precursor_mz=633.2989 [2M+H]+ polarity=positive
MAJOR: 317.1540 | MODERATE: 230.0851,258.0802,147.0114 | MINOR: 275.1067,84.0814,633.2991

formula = C14H24N2O4S
fragments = 258.0802 C11H16NO4S+; 230.0851 C10H16NO3S+; 147.0114 C5H7O3S+
smiles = CC(C)N1C(=O)CN(C(=O)C2(S(C)(=O)=O)CC2)CC1(C)C
name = 4-(1-methanesulfonylcyclopropanecarbonyl)-6,6-dimethyl-1-(propan-2-yl)piperazin-2-one
instrument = Bruker timsTOF Pro 2
collision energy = stepped 20/40/60 eV
ccs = 235.1
